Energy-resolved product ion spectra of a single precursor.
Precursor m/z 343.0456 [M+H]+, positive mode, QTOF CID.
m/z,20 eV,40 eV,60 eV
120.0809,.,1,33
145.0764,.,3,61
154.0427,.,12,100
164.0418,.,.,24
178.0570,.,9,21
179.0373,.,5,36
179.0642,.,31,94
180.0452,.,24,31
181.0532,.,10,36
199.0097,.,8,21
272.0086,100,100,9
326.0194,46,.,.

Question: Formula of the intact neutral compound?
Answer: C13H15ClN4OS2
Question: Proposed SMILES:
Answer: n1nc(SCCC(N)=O)sc1Nc1c(C)cc(C)cc1Cl
Question: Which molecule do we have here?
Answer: 3-({5-[(2-chloro-4,6-dimethylphenyl)amino]-1,3,4-thiadiazol-2-yl}sulfanyl)propanamide
